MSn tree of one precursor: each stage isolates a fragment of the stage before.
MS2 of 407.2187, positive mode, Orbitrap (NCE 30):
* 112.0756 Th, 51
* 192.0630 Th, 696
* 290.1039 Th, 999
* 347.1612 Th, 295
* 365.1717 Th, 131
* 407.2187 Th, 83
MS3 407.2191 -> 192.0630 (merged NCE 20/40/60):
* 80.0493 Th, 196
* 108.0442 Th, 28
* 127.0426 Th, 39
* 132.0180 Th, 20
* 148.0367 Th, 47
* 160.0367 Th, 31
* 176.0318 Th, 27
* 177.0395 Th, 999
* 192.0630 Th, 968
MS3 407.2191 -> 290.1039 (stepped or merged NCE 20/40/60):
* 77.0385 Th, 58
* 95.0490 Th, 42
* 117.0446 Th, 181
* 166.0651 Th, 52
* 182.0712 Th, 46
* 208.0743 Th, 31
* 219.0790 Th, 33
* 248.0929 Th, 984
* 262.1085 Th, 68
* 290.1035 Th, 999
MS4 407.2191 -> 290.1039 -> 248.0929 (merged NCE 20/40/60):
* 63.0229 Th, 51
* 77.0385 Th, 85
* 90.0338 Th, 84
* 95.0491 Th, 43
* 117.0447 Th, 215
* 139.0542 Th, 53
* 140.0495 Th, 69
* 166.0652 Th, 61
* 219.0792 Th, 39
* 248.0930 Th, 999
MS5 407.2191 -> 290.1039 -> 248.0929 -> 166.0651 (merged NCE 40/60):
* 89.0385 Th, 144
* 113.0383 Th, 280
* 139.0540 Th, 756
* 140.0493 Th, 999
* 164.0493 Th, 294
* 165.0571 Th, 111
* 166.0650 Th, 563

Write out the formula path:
C22H27N6O2+ -(C6H15NO)-> C16H12N5O+ -(C2H2O)-> C14H10N5+
{"adduct": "[M+H]+", "formula": "C22H26N6O2", "smiles": "CC(C)OCCCNC(=O)CCc1nnc2c3cc(-c4ccccc4)nn3ccn12", "name": "N-(3-isopropoxypropyl)-3-(9-phenylpyrazolo[1,5-a][1,2,4]triazolo[3,4-c]pyrazin-3-yl)propanamide"}
